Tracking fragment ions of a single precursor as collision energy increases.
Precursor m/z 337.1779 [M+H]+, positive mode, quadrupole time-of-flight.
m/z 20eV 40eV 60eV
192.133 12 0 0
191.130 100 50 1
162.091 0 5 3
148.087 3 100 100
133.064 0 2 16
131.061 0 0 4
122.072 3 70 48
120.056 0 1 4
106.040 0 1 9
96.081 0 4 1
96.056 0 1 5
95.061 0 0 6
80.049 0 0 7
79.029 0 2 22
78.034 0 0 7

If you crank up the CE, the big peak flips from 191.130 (C10H15N4+) to 148.087 (C8H10N3+).
FORMULA	C18H20N6O
SMILES	CC(c1nc(-c2ccccc2)no1)N1CCN(c2ncccn2)CC1
